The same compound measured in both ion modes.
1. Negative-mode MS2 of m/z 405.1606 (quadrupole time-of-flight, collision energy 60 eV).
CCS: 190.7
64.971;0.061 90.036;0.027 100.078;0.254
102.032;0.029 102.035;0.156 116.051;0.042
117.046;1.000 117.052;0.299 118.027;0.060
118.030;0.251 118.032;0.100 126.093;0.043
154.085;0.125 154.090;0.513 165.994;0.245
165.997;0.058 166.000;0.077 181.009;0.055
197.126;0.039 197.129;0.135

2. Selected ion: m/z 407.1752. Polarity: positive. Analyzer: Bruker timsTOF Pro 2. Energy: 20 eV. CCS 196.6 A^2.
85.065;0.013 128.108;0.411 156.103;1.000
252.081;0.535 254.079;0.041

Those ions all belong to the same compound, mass 406.1679 from 405.1606 as [M-H]-, 406.1679 from 407.1752 as [M+H]+.
formula: C19H26N4O4S
fragments: from the [M+H]+ precursor, 156.103 C8H14NO2+, 128.108 C7H14NO+
smiles: CC(NC(=O)C(C)(C)C)C(=O)N1CCN(S(=O)(=O)c2ccc(C#N)cc2)CC1
